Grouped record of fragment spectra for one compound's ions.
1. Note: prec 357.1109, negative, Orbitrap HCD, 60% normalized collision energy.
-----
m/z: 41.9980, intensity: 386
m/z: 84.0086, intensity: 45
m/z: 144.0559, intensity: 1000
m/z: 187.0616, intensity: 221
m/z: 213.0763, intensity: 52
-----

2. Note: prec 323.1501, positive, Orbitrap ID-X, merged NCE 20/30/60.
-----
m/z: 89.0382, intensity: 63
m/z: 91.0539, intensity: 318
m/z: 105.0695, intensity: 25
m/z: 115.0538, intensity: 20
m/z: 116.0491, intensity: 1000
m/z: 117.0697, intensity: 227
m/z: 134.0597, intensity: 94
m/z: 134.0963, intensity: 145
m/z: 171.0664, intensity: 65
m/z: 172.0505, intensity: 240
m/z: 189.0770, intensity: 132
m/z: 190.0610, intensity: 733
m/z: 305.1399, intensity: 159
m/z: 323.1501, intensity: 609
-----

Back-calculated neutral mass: 322.1415 from 357.1109 as [M+Cl]-, 322.1428 from 323.1501 as [M+H]+.
Formula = C18H18N4O2
Fragments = from the [M+Cl]- precursor, 213.0763 C11H9N4O-; 187.0616 C9H7N4O-; 144.0559 C8H6N3-; 84.0086 C3H2NO2-; 41.9980 CNO-
Smiles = c1(-c2cc(C(=O)NC(CO)Cc3ccccc3)[nH]n2)ccccn1
